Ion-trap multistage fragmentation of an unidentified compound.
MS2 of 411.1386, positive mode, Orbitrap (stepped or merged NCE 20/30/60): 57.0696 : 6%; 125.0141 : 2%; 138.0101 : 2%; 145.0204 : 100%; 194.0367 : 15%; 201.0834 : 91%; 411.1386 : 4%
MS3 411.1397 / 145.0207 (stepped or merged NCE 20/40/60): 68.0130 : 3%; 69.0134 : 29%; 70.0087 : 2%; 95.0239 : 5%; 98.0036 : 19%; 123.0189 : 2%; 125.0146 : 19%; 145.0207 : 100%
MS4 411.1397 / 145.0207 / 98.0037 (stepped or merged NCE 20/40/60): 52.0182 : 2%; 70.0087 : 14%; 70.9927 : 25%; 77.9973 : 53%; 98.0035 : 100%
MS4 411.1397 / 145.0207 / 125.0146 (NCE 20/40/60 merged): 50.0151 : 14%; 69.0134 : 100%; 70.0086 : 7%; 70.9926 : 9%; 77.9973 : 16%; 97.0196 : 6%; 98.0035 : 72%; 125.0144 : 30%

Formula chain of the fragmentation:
C19H22ClF2N4O2+, minus C14H19ClN2O gives C5H3F2N2O+, minus CH2FN gives C4HFNO+
C19H22ClF2N4O2+, minus C14H19ClN2O gives C5H3F2N2O+, minus FH gives C5H2FN2O+
1. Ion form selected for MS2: [M+H]+
2. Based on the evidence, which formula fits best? C19H21ClF2N4O2
3. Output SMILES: CC(C)Cn1ncc(C(=O)NC2CCN(c3ccc(Cl)cc3)C2=O)c1C(F)F
